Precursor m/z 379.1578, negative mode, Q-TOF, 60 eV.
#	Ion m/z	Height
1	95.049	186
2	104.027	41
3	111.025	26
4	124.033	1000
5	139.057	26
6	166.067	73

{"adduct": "[M-H]-", "formula": "C21H21FN4O2", "fragments": "166.067 C9H9FNO-", "smiles": "c1cccc(Cn2nc(NC(=O)N3CCOc4ccc(F)cc4C3)cc2C)c1", "name": "N-(1-benzyl-5-methyl-1H-pyrazol-3-yl)-7-fluoro-2,3,4,5-tetrahydro-1,4-benzoxazepine-4-carboxamide"}
